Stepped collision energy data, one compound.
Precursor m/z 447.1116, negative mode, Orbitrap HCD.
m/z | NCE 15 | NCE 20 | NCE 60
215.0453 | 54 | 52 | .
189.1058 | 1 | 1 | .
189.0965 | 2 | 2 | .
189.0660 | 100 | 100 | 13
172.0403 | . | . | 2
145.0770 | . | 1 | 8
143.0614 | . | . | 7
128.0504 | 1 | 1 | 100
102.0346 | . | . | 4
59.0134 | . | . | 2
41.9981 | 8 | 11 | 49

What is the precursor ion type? [M+Cl]-. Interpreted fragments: 215.0453 C11H7N2O3-, 128.0504 C9H6N-, 41.9981 CNO-. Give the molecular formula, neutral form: C25H20N2O4. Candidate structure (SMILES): c1ccc2c(c1)-c1ccccc1C2COC(=O)NC(CC(=O)O)c1ccc(C#N)cc1.
